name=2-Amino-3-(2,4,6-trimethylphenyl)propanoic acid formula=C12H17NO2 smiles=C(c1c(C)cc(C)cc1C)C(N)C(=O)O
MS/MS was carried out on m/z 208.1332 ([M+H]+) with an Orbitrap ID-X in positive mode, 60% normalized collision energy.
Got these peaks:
strong (>30%): 105.0695 130.0775
medium (5-30%): 121.1008 119.0852 145.1009 91.0539 133.1009 117.0697 79.0539 129.0694 115.0538 128.0618
